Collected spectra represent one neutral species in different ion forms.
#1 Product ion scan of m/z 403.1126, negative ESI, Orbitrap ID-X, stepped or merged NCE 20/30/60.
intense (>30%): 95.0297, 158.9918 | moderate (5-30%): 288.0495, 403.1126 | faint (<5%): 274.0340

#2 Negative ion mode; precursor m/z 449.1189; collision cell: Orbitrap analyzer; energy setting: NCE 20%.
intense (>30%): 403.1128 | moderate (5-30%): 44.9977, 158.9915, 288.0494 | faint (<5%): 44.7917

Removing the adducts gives 404.1199 from 403.1126 as [M-H]-, 404.1207 from 449.1189 as [M+HCOO]-.
1. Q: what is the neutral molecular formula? C20H21FN2O4S
2. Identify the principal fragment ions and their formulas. from the [M-H]- precursor, 288.0495 C15H11FNO2S-; 274.0340 C14H9FNO2S-; 158.9918 C6H4FO2S-; 95.0297 C6H4F-
3. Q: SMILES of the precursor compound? COCCCNC(=O)Cn1cc(S(=O)(=O)c2ccc(F)cc2)c2ccccc21
